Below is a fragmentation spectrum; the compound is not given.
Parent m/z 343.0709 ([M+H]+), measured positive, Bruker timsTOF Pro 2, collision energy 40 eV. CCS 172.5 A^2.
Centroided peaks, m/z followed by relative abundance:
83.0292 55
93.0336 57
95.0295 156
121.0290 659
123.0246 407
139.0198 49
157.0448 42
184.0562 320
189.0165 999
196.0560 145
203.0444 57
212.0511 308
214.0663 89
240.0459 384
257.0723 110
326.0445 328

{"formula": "C15H10F4N2O3", "smiles": "NC(=O)c1cc(NC(=O)c2ccccc2OC(F)(F)F)ccc1F"}
